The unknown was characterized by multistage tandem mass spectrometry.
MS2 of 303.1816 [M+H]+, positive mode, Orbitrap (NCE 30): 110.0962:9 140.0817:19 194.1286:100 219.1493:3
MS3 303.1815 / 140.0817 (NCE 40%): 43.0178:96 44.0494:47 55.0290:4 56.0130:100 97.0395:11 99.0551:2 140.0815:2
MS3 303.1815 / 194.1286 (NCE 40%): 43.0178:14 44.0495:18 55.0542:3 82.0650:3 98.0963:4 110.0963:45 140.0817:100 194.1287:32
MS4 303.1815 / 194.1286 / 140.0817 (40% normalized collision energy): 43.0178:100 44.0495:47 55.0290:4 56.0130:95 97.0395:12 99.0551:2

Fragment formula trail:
C16H23N4O2+, minus C10H13NO gives C6H10N3O+
C16H23N4O2+, minus C6H7NO gives C10H16N3O+, minus C4H6 gives C6H10N3O+
FORMULA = C16H22N4O2
SMILES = Cc1cccc(OCC2CCCN(Cc3noc(C)n3)C2)n1
NAME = 2-methyl-6-({1-[(5-methyl-1,2,4-oxadiazol-3-yl)methyl]piperidin-3-yl}methoxy)pyridine
